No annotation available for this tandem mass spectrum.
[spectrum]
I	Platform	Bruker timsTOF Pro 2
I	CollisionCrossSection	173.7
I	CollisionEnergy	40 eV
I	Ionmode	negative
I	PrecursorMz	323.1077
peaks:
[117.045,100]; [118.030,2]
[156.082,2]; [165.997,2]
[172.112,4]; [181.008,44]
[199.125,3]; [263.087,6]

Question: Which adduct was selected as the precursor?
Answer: [M-H]-
Question: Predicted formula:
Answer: C15H20N2O4S
Question: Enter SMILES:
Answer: CC(C)(C)CC(CC(=O)O)NS(=O)(=O)c1ccc(C#N)cc1
